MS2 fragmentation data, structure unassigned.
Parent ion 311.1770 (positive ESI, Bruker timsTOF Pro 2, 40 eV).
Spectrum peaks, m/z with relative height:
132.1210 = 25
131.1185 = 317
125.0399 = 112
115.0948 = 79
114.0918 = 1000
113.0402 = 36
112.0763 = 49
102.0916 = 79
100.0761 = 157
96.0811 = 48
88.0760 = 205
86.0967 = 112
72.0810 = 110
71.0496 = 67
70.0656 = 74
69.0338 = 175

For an [M+H]+ ion, the uncharged species has mass 311.1770 - 1.0073 = 310.1697 Da.
Note: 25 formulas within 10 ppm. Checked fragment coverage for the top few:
C9H23FN8OS -0.8 ppm, 92%
C16H23FN2O3 +1.5 ppm, 96%
C10H24FN6O2P +4.8 ppm, 92%
C9H20F2N8O2 +6.4 ppm, 92%
C14H22F4N2O +9.3 ppm, 92%
Result: C16H23FN2O3 explains the most MS/MS signal at +1.5 ppm, RDBE 6.
What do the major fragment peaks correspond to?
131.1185 C6H15N2O+, loss of C10H9FO2
114.0918 C6H12NO+, loss of C10H12FNO2
100.0761 C5H10NO+, loss of C11H14FNO2; methylene-morpholinium
88.0760 C4H10NO+, loss of C12H14FNO2
69.0338 C4H5O+, loss of C12H19FN2O2
Bond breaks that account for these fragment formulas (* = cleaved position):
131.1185 *NCC1CN(C)CCO1
114.0918 *CC1CN(C)CCO1
100.0761 *C1CN(C)CCO1
88.0760 *CN(C)CCO*
The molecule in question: 4-(3-fluorophenoxy)-N-[(4-methylmorpholin-2-yl)methyl]butanamide (C16H23FN2O3), SMILES C1CN(C)CC(CNC(=O)CCCOc2cccc(F)c2)O1.
